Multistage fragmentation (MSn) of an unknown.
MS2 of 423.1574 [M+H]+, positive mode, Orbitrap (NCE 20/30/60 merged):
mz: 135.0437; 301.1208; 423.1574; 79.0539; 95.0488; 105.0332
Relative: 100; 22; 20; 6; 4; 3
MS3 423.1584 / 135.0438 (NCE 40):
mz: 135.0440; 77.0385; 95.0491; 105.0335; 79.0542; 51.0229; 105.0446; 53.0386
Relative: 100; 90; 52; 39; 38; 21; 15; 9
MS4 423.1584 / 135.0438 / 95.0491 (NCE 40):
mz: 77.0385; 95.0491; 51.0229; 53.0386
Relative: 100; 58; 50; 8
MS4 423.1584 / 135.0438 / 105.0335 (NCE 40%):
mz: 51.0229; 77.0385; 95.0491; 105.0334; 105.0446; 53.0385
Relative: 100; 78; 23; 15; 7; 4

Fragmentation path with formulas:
C21H20FN6O3+, minus C13H13FN6O gives C8H7O2+, minus C2O gives C6H7O+
C21H20FN6O3+, minus C13H13FN6O gives C8H7O2+, minus CH2O gives C7H5O+
Best-fit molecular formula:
C21H19FN6O3
Compound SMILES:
OCCNc1nc(NCc2ccc3c(c2)OCO3)nc2c1cnn2-c1ccc(F)cc1
